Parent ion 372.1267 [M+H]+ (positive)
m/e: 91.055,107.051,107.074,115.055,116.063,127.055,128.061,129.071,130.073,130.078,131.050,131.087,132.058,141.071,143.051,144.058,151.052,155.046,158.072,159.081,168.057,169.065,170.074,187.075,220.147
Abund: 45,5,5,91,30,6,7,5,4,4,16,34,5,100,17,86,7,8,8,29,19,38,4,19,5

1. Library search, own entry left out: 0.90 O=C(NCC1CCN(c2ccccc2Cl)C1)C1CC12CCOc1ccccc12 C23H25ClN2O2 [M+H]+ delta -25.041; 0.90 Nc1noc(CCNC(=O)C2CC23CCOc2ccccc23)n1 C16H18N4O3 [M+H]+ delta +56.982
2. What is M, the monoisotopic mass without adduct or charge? 371.1191
3. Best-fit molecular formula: C20H21NO4S
4. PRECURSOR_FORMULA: C20H22NO4S+
5. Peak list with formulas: 169.065 C12H9O+, 144.058 C10H8O+, 141.071 C11H9+, 115.055 C9H7+, 91.055 C7H7+
6. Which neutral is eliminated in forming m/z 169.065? C8H13NO3S
7. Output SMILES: Cc1ccc(S(C)(=O)=O)c(NC(=O)C2CC23CCOc2ccccc23)c1
8. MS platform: Bruker timsTOF Pro 2
9. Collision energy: 60 eV
10. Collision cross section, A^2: 264.7
